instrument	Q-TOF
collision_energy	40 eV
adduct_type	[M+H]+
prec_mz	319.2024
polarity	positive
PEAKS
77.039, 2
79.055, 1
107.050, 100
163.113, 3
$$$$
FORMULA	C18H26N2O3
FRAGMENTS	163.113 C11H15O+, 107.050 C7H7O+
DIAGNOSTIC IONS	107.050 = hydroxybenzyl, 77.039 = phenyl
SMILES	CC(C)COc1ccc(CNC(=O)NC2CC3CCC2O3)cc1
